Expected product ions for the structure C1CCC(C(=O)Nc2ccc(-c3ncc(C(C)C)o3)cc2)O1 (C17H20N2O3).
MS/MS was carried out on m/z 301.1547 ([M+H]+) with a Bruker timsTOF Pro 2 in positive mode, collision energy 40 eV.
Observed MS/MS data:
Major: 120.0449,203.1185,273.1600
Moderate: 71.0497,92.0497,146.0243,204.1023,218.0815,229.0974,301.1543
Minor: 121.0287,172.0758,187.0876,188.0951,190.0863,255.1481
